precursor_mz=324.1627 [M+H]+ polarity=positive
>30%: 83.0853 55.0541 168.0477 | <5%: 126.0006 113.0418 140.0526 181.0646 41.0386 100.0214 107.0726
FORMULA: C17H25NO3S
PRECURSOR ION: C17H26NO3S+
FRAGMENTS: 168.0477 C8H10NOS+; 83.0853 C6H11+; 55.0541 C4H7+
SMILES: CCOC(=O)c1cc(C(C)C)sc1NC(=O)C1CCCCC1
INSTRUMENT: Orbitrap ID-X
COLLISION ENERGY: NCE 60
